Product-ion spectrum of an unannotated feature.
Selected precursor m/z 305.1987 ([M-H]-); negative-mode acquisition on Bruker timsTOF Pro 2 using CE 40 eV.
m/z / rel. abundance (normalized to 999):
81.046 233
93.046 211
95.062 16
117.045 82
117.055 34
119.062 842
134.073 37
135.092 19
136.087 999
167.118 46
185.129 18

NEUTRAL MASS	306.2056
PRECURSOR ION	C16H25N4O2-
FRAGMENTS	136.087 C7H10N3-; 119.062 C7H7N2-; 117.045 C7H5N2-; 93.046 C5H5N2-; 81.046 C4H5N2-
FORMULA	C16H26N4O2
RDBE	6
GROUPS	methoxy; urea; imidazole
SMILES	COCC1CCC(NC(=O)NC2CCc3[nH]cnc3C2)CC1
